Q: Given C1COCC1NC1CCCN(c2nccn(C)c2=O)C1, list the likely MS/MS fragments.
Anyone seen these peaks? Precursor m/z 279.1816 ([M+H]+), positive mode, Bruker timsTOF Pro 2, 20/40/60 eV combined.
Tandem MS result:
mz: [83.061, 95.061, 109.040, 111.055, 126.067, 138.067, 150.067, 151.087, 163.087, 164.082, 192.114, 279.182]
i: [3, 3, 3, 5, 3, 18, 6, 3, 3, 30, 100, 34]
Collision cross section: 162.3
